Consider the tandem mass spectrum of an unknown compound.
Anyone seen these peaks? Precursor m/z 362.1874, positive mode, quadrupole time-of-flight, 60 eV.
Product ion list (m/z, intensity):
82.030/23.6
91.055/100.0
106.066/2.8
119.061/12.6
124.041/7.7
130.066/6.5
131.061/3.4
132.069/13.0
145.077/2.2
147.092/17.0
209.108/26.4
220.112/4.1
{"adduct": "[M+H]+", "neutral_mass": "361.1790", "precursor_ion": "C22H24N3O2+", "fragments": "209.108 C14H13N2+, 147.092 C9H11N2+, 132.069 C8H8N2+, 91.055 C7H7+, 82.030 C4H4NO+", "formula": "C22H23N3O2", "rdbe": "13", "groups": "amide, aniline nitrogen, benzene ring", "smiles": "Cc1noc(C)c1C(=O)N1CCCN(Cc2ccccc2)c2ccccc21"}
